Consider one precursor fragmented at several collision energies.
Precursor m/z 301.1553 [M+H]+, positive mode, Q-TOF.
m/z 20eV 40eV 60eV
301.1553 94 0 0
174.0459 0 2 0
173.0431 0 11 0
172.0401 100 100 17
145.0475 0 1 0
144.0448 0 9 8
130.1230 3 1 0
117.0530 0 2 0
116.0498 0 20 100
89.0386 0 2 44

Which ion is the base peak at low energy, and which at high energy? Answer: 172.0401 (C10H6NO2+) and 116.0498 (C8H6N+), respectively.
Key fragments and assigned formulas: 172.0401 C10H6NO2+; 116.0498 C8H6N+. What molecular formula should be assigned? C17H20N2O3. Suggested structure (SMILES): COCC1(C)CCN(C(=O)c2cccc3ccc(O)nc23)C1.
